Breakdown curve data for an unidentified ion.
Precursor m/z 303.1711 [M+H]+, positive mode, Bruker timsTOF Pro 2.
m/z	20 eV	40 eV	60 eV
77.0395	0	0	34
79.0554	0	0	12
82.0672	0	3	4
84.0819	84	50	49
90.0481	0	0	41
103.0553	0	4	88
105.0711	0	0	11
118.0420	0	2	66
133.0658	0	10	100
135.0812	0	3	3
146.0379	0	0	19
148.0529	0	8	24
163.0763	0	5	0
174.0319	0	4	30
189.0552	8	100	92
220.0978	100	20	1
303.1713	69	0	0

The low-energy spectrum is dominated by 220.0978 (C12H14NO3+), the high-energy spectrum by 133.0658 (C9H9O+).
{"fragments": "220.0978 C12H14NO3+; 189.0552 C11H9O3+; 148.0529 C9H8O2+; 146.0379 C9H6O2+; 133.0658 C9H9O+; 118.0420 C8H6O+; 105.0711 C8H9+; 103.0553 C8H7+", "formula": "C17H22N2O3", "smiles": "CN(C(=O)c1oc2c(OC)cccc2c1C)C1CCNCC1"}
